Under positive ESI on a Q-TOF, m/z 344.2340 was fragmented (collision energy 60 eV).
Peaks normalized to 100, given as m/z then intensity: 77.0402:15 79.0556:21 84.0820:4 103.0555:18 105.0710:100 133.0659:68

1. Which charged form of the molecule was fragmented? [M+H]+
2. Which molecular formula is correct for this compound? C20H29N3O2
3. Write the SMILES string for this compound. Cc1cc(C)cc(C(=O)N2CCCC(C(=O)N3CCCC(N)C3)C2)c1
